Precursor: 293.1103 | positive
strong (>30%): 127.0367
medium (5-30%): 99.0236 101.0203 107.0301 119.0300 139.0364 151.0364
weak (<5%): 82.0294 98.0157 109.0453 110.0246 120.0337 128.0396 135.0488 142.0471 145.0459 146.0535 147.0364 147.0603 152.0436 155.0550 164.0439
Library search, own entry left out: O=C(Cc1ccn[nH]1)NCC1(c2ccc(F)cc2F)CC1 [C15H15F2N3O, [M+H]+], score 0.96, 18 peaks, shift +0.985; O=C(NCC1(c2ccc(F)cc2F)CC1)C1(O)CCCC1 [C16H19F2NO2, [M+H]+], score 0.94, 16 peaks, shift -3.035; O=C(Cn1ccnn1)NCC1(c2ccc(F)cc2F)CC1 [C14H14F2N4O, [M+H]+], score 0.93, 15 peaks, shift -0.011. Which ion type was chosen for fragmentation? [M+H]+. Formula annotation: C15H14F2N2O2. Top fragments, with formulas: 151.0364 C9H5F2+; 139.0364 C8H5F2+; 127.0367 C7H5F2+. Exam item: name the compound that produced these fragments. N-{[1-(2,4-difluorophenyl)cyclopropyl]methyl}-2-(1,2-oxazol-3-yl)acetamide. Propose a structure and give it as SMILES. O=C(Cc1ccon1)NCC1(c2ccc(F)cc2F)CC1. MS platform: Bruker timsTOF Pro 2. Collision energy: 60 eV. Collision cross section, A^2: 163.2.
